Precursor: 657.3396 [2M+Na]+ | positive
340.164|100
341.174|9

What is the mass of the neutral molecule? 317.1739. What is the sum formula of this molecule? C17H23N3O3. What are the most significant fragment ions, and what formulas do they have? 340.164 C17H23N3NaO3+. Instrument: Bruker timsTOF Pro 2. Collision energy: 20 eV. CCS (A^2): 251.2.
